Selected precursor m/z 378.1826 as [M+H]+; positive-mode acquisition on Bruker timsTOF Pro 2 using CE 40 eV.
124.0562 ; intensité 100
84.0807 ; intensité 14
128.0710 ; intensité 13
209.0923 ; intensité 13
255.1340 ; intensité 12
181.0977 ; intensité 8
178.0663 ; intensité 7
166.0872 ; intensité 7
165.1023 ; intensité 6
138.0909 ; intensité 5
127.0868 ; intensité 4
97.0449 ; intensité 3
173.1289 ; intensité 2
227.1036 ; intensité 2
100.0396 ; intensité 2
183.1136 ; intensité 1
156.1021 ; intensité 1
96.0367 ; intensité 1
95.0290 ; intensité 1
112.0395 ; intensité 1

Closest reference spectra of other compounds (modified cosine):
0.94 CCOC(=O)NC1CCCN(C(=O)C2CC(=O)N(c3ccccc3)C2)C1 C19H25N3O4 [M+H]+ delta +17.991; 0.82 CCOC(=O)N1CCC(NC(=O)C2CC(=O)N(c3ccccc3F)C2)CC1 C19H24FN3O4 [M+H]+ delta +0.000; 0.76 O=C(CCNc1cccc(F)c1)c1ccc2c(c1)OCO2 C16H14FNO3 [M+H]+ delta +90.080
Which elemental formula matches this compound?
C19H24FN3O4
Peak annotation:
255.1340 C12H19N2O4+; 209.0923 C10H13N2O3+; 128.0710 C6H10NO2+; 124.0562 C7H7FN+; 84.0807 C5H10N+
Output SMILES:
CCOC(=O)NC1CCCN(C(=O)C2CC(=O)N(c3ccc(F)cc3)C2)C1
